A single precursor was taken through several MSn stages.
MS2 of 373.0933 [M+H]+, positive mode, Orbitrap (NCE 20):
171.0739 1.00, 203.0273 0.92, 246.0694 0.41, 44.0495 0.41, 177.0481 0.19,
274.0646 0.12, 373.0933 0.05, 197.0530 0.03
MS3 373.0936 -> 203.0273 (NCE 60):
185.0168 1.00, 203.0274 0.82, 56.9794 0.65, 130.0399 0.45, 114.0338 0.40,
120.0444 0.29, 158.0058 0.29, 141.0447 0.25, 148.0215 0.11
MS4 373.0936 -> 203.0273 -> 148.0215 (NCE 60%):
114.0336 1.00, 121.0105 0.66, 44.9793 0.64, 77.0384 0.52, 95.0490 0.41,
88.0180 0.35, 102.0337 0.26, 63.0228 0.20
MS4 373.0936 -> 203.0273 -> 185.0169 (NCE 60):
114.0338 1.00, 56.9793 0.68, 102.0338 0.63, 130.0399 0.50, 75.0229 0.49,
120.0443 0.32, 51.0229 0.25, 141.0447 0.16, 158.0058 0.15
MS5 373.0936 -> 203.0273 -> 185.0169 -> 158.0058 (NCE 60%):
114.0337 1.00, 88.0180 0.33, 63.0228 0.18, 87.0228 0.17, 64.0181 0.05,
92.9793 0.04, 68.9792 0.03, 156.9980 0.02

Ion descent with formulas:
C15H16F3N4O2S+ -(C5H9F3N2O)-> C10H7N2OS+ -(C2HNO)-> C8H6NS+
C15H16F3N4O2S+ -(C5H9F3N2O)-> C10H7N2OS+ -(H2O)-> C10H5N2S+ -(CHN)-> C9H4NS+
{"formula": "C15H15F3N4O2S", "smiles": "CC(NC(=O)Nc1csnc1-c1ccccc1)C(=O)NCC(F)(F)F"}
